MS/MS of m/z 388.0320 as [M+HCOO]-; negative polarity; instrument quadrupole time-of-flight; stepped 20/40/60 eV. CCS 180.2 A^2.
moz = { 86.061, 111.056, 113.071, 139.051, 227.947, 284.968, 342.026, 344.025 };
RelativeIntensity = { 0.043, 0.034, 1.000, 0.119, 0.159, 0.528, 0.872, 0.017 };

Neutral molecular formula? C13H15BrFN3O2. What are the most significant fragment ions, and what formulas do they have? 342.026 C13H14BrFN3O2-, 284.968 C10H7BrFN2O2-, 227.947 C8H4BrFNO-, 139.051 C6H7N2O2-, 113.071 C5H9N2O-, 111.056 C5H7N2O-, 86.061 C4H8NO-. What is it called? 2-({[(3-bromo-5-fluorophenyl)methyl]carbamoyl}amino)-N-(prop-2-en-1-yl)acetamide. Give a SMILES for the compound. C=CCNC(=O)CNC(=O)NCc1cc(F)cc(Br)c1.
